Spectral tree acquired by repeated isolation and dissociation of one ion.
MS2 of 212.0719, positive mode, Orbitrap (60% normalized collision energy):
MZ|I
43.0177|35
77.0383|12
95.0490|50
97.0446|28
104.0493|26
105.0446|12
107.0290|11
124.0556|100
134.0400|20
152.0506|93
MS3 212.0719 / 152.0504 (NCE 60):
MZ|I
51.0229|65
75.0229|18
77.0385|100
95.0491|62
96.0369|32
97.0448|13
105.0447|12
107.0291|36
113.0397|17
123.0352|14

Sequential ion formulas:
C10H11FNO3+, minus C2H4O2 gives C8H7FNO+
{"adduct": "[M+H]+", "formula": "C10H10FNO3", "smiles": "CC(=O)N(C)c1c(F)cccc1C(=O)O"}
